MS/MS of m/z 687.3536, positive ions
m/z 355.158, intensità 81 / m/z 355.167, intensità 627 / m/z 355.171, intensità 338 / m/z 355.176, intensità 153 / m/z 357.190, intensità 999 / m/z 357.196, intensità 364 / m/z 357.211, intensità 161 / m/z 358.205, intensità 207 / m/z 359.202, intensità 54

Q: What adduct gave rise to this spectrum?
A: [2M+Na]+
Q: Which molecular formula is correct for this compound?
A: C15H23F3N4O
Q: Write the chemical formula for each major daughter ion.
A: 355.171 C15H23F3N4NaO+
Q: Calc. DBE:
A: 5
Q: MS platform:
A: Bruker timsTOF Pro 2
Q: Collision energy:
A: 60 eV
Q: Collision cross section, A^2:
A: 259.5
